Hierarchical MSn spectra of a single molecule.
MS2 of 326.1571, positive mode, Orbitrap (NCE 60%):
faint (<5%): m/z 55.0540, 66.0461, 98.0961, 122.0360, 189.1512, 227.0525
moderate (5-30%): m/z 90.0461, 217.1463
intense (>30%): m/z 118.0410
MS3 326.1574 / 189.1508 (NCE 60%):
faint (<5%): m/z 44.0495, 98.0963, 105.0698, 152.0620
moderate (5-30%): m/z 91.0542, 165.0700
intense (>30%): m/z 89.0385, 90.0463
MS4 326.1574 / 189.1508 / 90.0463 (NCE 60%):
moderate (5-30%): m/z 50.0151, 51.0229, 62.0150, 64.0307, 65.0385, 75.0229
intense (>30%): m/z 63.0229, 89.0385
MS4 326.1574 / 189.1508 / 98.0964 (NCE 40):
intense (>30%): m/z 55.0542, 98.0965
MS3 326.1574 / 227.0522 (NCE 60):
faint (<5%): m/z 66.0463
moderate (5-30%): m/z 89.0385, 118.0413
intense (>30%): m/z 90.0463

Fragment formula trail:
C20H24NOS+, minus C7H5OS gives C13H19N+, minus C6H13N gives C7H6+
C20H24NOS+, minus C7H5OS gives C13H19N+, minus C7H7 gives C6H12N+
C20H24NOS+, minus C6H13N gives C14H11OS+
Q: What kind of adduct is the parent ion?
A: [M+H]+
Q: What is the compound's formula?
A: C20H23NOS
Q: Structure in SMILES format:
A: O=C(c1ccc(CSc2ccccc2)cc1)N1CCCCCC1
